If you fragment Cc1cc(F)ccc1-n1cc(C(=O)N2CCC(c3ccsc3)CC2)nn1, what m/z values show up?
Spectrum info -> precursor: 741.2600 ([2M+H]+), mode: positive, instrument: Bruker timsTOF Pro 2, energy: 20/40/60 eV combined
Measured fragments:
m/z (Th)     int
97.011       179
151.058      20
166.032      187
166.069      446
168.084      64
176.050      185
178.066      644
194.064      105
371.134      1000
